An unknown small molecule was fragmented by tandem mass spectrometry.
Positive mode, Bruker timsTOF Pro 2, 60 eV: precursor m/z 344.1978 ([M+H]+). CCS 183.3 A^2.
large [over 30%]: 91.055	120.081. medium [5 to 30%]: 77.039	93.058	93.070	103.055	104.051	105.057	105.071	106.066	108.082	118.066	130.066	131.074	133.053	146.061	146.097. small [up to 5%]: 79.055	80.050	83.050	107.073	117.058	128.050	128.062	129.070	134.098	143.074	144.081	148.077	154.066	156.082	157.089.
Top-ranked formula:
C19H25N3O3
SMILES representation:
Cc1cc(C)n(Cc2cccc(NC(=O)COCC3CCCO3)c2)n1
